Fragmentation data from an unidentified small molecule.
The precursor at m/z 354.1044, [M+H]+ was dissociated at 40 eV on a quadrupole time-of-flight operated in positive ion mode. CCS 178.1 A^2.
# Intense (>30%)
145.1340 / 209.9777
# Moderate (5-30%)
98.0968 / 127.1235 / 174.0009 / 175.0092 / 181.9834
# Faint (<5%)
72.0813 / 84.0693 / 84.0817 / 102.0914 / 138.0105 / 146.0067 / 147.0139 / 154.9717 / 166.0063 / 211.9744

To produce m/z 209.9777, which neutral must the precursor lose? C7H16N2O. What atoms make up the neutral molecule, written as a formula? C16H20ClN3O2S. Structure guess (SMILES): CC(O)CN1CCN(C(=O)c2c[nH]cc2-c2ccc(Cl)s2)CC1. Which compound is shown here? (2S)-1-{4-[4-(5-chlorothiophen-2-yl)-1H-pyrrole-3-carbonyl]piperazin-1-yl}propan-2-ol.
